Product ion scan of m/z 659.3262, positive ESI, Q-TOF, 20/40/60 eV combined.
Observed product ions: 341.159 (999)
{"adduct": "[2M+Na]+", "formula": "C16H22N4O3"}
